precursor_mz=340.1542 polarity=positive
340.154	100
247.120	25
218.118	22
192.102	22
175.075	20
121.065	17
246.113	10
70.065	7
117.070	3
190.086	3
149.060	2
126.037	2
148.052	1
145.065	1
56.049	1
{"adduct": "[M+H]+", "formula": "C20H21NO4", "precursor_ion": "C20H22NO4+", "fragments": "247.120 C14H17NO3+, 218.118 C13H16NO2+, 192.102 C11H14NO2+", "rdbe": "11", "smiles": "CC(Oc1ccccc1)C(=O)N1CCC(c2ccc3c(c2)OCO3)C1", "instrument": "Orbitrap ID-X", "collision_energy": "20% (normalized)"}
